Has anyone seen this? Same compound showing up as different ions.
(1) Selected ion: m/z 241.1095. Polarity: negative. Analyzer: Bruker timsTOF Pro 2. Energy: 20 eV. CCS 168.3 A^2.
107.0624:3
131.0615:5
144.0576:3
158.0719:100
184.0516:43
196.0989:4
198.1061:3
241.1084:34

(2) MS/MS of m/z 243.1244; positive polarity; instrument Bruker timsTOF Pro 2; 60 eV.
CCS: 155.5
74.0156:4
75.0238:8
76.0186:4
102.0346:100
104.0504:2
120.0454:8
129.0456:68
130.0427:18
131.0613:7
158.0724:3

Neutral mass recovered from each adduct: 242.1168 from 241.1095 as [M-H]-; 242.1171 from 243.1244 as [M+H]+.
Q: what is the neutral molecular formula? C13H14N4O. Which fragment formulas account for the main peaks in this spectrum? from the [M+H]+ precursor, 158.0724 C9H8N3+; 131.0613 C8H7N2+; 129.0456 C8H5N2+. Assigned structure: O=C(CNc1cnc2ccccc2n1)NC1CC1. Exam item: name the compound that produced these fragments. N-cyclopropyl-2-[(quinoxalin-2-yl)amino]acetamide.
